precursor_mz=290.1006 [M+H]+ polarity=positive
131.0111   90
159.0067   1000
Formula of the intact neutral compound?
C13H14F3NO3
Which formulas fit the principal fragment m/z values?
131.0111 C6H2F3+
Which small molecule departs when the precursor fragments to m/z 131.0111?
C7H13NO3
Total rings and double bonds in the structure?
6
Proposed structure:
Fc1c(F)ccc(C(=O)N(CC(=O)O)C(C)CC)c1F
Which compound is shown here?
2-[N-(butan-2-yl)-1-(2,3,4-trifluorophenyl)formamido]acetic acid
Which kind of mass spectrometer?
Bruker timsTOF Pro 2
Energy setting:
40 eV
CCS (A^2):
155.8
